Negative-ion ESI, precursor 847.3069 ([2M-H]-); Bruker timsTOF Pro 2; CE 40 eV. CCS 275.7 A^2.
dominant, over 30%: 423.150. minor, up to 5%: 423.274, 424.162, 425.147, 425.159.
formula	C22H24N4O3S
precursor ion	C44H47N8O6S2-
